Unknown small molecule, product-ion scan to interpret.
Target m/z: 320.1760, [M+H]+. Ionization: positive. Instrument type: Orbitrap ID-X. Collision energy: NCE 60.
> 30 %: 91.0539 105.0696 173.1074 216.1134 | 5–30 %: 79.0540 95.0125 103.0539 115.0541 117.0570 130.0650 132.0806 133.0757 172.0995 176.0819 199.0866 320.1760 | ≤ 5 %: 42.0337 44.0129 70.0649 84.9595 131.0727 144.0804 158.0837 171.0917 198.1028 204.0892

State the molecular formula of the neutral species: C20H21N3O. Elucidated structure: Cc1cc(C)n(-c2ccc(C(=O)NC(C)c3ccccc3)cc2)n1.
